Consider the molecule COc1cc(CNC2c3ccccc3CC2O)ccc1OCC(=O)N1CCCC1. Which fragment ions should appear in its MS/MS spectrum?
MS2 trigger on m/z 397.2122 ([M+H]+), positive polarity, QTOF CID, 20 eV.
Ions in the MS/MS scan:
112.0757 ... 15%, 248.1286 ... 100%
Collision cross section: 193.8
